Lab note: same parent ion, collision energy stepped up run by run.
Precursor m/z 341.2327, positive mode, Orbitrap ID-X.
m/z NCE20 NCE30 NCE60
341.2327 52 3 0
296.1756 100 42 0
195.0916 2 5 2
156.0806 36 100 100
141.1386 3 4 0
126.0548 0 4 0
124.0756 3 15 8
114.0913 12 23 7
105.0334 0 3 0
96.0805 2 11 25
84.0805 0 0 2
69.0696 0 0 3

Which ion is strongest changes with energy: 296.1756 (C18H22N3O+) at the low end, 156.0806 (C11H10N+) at the high end.
{"adduct": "[M+H]+", "fragments": "296.1756 C18H22N3O+, 156.0806 C11H10N+, 124.0756 C7H10NO+, 114.0913 C6H12NO+, 96.0805 C6H10N+", "formula": "C20H28N4O", "smiles": "CN(C)C1CCCN(CC(=O)NCCc2cccc3cccnc23)C1"}
